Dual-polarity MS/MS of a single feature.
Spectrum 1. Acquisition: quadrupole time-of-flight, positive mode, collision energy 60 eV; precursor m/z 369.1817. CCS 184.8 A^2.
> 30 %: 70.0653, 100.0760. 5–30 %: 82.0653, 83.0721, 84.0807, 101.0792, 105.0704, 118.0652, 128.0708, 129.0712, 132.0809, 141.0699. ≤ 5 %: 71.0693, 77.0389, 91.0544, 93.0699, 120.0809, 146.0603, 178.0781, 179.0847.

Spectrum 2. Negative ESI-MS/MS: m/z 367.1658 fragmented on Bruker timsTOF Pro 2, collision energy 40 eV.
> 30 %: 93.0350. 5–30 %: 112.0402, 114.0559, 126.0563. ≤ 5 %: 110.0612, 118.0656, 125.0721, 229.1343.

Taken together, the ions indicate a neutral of 368.1744 from 369.1817 as [M+H]+; 368.1731 from 367.1658 as [M-H]-.
formula	C21H24N2O4
fragments	from the [M+H]+ precursor, 128.0708 C6H10NO2+; 118.0652 C8H8N+; 100.0760 C5H10NO+; 82.0653 C5H8N+; 70.0653 C4H8N+
smiles	O(Cc1ccccc1CNC(=O)CN1CCCC1C(=O)O)c1ccccc1
